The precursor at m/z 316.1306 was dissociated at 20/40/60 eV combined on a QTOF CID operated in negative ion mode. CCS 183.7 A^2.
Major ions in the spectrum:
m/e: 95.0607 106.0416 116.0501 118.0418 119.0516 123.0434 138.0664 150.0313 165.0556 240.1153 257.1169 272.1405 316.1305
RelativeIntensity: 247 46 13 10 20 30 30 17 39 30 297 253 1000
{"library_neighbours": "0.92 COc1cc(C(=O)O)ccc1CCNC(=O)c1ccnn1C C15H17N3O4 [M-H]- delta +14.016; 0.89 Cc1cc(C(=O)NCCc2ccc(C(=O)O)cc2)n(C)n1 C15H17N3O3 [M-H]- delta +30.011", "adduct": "[M-H]-", "neutral_mass": "317.1376", "candidate_formulas": "C16H25ClFNS (-0.5 ppm), C16H19N3O4 (+1.0 ppm), C9H25ClN5O3P (-1.5 ppm), C16H19F4NO (-7.6 ppm), C16H20ClN5 (-9.0 ppm); 41 CHNOPSFCl formulas within 10 ppm", "formula": "C16H19N3O4", "precursor_ion": "C16H18N3O4-", "fragments": "272.1405 C15H18N3O2-; 106.0416 C5H4N3-; 95.0607 C5H7N2-", "name": "4-{2-[(1,3-dimethyl-1H-pyrazol-5-yl)formamido]ethyl}-3-methoxybenzoic acid", "smiles": "COc1cc(C(=O)O)ccc1CCNC(=O)c1cc(C)nn1C"}
